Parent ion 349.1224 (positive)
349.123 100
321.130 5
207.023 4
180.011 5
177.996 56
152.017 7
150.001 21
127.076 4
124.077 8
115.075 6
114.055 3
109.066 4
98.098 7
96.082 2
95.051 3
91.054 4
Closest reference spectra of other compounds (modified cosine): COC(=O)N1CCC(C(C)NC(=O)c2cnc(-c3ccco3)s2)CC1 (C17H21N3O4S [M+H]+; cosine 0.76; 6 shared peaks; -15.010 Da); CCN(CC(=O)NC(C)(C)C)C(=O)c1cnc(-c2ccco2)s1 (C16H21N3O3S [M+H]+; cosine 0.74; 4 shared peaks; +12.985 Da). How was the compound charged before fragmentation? [M+H]+. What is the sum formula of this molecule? C17H20N2O4S. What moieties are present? amide; alcohol; piperidine; furan; thiazole. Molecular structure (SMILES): O=C(c1cnc(-c2ccco2)s1)N1CCC2(CC1)CC(O)CCO2. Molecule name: 9-[2-(furan-2-yl)-1,3-thiazole-5-carbonyl]-1-oxa-9-azaspiro[5.5]undecan-4-ol. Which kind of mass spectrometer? Bruker timsTOF Pro 2. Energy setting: 40 eV. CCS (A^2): 185.0.
